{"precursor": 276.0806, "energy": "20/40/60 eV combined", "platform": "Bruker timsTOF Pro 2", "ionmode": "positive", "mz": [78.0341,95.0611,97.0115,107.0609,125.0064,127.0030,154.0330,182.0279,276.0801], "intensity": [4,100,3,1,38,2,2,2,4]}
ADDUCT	[M+H]+
FORMULA	C13H13N3O2S
GROUPS	amide; pyridine; thiophene
SMILES	N(C(=O)CNC(=O)c1ccc(C)s1)c1ccncc1
